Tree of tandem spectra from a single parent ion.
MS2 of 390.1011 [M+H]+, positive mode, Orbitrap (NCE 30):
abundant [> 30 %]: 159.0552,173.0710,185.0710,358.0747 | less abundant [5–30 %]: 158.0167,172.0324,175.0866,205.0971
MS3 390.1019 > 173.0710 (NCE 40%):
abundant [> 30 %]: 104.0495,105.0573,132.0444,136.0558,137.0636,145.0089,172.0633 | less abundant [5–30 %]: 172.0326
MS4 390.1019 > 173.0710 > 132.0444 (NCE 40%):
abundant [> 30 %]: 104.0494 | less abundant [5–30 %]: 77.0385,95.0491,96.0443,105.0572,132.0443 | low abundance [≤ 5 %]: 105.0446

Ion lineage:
C19H18ClFN3O3+ -(C9H9ClFNO2)-> C10H9N2O+ -(C2H3N)-> C8H6NO+
Based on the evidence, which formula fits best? C19H17ClFN3O3. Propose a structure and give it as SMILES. COCc1nc2cc(NC3CCN(c4ccc(F)c(Cl)c4)C3=O)ccc2o1.
